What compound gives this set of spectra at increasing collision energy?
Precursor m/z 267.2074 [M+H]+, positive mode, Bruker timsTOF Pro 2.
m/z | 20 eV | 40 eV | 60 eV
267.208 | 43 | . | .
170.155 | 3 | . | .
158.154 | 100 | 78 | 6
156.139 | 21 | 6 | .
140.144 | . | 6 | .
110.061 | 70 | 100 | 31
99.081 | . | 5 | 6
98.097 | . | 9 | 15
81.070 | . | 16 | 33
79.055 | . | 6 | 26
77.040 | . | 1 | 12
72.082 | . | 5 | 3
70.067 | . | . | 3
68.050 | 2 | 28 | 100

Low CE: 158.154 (C9H20NO+) most intense. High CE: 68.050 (C4H6N+) most intense.
Question: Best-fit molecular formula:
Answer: C15H26N2O2
Question: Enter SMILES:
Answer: CCCN(Cc1c(C)noc1C)CC1CCCCO1
Question: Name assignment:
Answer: [(3,5-dimethyl-1,2-oxazol-4-yl)methyl][(oxan-2-yl)methyl]propylamine
